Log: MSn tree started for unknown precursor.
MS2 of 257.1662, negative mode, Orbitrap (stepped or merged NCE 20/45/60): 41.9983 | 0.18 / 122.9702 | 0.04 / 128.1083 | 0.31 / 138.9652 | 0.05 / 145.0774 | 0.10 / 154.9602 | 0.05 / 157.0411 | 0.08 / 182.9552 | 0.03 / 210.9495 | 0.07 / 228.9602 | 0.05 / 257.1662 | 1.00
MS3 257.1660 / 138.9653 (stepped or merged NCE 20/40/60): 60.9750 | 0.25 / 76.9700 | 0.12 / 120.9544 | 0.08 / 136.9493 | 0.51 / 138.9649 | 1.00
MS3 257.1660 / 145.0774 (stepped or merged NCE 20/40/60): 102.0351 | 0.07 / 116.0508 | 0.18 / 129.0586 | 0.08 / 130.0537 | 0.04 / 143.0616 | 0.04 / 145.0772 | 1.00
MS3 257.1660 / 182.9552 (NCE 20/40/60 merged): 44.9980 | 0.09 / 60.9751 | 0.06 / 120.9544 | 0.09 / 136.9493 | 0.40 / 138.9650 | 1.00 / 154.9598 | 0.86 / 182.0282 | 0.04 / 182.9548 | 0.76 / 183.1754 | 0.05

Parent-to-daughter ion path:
C16H21N2O-, minus C7H12O gives C9H9N2-
Adduct:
[M-H]-
Candidate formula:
C16H22N2O
Elucidated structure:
[nH]1c(C)c(NC(=O)CCC(C)(C)C)c2ccccc12
